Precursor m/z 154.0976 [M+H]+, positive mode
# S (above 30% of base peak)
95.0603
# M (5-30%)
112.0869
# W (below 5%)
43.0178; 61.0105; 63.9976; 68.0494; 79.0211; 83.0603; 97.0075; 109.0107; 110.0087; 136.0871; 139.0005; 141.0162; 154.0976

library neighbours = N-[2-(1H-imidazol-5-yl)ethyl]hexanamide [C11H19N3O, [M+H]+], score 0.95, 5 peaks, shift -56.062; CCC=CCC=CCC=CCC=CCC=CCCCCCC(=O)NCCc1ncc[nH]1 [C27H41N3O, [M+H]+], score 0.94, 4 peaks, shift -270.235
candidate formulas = C7H11N3O (+0.7 ppm)
formula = C7H11N3O
neutral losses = H2O (water) to 136.0871, C2H2O (ketene) to 112.0869
class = Carboxylic acids and derivatives / Carboxylic acid derivatives
name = N-Acetylhistamine
smiles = CC(=O)NCCc1cnc[nH]1
reported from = Spinacia oleracea, Caenorhabditis elegans
instrument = Orbitrap ID-X
collision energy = 30% (normalized)
